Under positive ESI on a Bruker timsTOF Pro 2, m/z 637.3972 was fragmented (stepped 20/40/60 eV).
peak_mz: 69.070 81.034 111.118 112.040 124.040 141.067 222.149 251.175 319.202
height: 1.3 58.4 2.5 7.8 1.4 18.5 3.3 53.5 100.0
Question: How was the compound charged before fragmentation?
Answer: [2M+H]+
Question: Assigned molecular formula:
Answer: C18H26N2O3
Question: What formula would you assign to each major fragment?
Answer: 319.202 C18H27N2O3+; 251.175 C14H23N2O2+; 141.067 C6H9N2O2+; 112.040 C5H6NO2+; 81.034 C5H5O+
Question: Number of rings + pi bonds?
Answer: 7
Question: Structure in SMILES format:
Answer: O=C(NC1CCCCCCC1)C1CC(=O)N(Cc2ccco2)C1
